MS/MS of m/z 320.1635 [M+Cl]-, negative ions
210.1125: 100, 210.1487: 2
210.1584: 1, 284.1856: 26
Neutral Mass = 285.1940
Formula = C15H27NO4
Fragments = 284.1856 C15H26NO4-; 210.1125 C11H16NO3-
Smiles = O=C(O)C(CCC1CCCCC1)NC(=O)OC(C)(C)C
Instrument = Orbitrap ID-X
Collision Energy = NCE 15
